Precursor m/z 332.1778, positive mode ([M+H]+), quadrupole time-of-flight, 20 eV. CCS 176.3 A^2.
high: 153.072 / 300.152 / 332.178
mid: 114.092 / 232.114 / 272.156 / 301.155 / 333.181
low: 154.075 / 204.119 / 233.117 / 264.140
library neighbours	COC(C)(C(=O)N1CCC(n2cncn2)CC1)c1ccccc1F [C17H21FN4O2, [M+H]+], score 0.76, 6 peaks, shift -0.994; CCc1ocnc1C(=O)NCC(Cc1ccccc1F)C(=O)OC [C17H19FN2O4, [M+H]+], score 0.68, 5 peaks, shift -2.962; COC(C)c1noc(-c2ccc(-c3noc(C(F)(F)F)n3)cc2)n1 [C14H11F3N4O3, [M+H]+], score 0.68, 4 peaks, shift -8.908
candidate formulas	C18H22FN3O2 (+2.8 ppm), C12H24F3N3O4 (-4.1 ppm), C21H21N3O (+6.2 ppm); 37 CHNOPSFCl formulas within 10 ppm
formula	C18H22FN3O2
neutral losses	CH4O (methanol) to 300.152
smiles	COC(C)(C(=O)N1CCC(n2ccnc2)CC1)c1ccccc1F
